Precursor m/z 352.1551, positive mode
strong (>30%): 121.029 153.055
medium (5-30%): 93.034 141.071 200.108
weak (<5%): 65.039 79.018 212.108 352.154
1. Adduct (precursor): [M+H]+
2. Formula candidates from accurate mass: C22H17N5 (-1.6 ppm), C21H21NO4 (+2.2 ppm), C15H22N5O3P (+5.1 ppm), C13H23ClF5N3 (-6.4 ppm), C14H26NO7P (+8.9 ppm); 58 CHNOPSFCl formulas within 10 ppm
3. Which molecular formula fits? C21H21NO4
4. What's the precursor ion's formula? C21H22NO4+
5. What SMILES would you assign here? COC(=O)c1cc(CN(C)C(=O)Cc2ccc3ccccc3c2)oc1C
6. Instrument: Bruker timsTOF Pro 2
7. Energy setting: 20/40/60 eV combined
8. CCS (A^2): 191.4
